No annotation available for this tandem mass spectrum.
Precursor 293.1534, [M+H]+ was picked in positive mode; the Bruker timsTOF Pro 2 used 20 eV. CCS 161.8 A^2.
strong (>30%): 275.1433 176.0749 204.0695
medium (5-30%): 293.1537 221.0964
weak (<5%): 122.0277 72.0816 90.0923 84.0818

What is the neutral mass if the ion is [M+H]+? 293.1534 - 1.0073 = 292.1461 Da.
24 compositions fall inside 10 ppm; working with C12H24N2O4S (+1.5 ppm; RDBE 2).
Consistent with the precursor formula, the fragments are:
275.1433 C12H23N2O3S+, loss of water (H2O)
221.0964 C8H17N2O3S+, loss of C4H8O
204.0695 C8H14NO3S+, loss of C4H11NO
176.0749 C7H14NO2S+, loss of C5H11NO2
122.0277 C3H8NO2S+, loss of C9H17NO2
Which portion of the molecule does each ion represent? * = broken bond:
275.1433 *C(CC)CNC(=O)C1CCCN(S(=O)(=O)CC)C1
221.0964 *NC(=O)C1CCCN(S(=O)(=O)CC)C1
204.0695 *C(=O)C1CCCN(S(=O)(=O)CC)C1
176.0749 *C1CCCN(S(=O)(=O)CC)C1
The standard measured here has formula C12H24N2O4S and structure C1CCC(C(=O)NCC(O)CC)CN1S(=O)(=O)CC.
